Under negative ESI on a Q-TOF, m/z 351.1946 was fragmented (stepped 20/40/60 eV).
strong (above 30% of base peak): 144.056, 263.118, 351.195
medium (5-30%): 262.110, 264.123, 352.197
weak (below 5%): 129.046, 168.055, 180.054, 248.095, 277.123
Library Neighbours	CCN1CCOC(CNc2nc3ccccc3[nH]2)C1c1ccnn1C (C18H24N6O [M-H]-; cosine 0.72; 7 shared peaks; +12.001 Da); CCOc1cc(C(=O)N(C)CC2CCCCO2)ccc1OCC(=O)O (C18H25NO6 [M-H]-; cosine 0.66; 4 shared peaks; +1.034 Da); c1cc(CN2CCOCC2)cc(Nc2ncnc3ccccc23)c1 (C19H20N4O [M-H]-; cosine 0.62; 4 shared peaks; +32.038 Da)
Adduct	[M-H]-
Formula	C19H24N6O
Smiles	CCN1CCOC(CNc2ccnc3ccncc23)C1c1ccnn1C
Name	N-{[(2S,3S)-4-ethyl-3-(1-methyl-1H-pyrazol-5-yl)morpholin-2-yl]methyl}-1,6-naphthyridin-4-amine
